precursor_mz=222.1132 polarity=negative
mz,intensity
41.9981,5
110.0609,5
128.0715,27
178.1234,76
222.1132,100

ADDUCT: [M-H]-
FORMULA: C12H17NO3
DIAGNOSTIC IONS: 41.9981 = cyanate
SMILES: O=C(O)C1CCCN(C(=O)C2CC=CC2)C1
INSTRUMENT: Orbitrap ID-X
COLLISION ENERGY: stepped or merged NCE 20/30/60
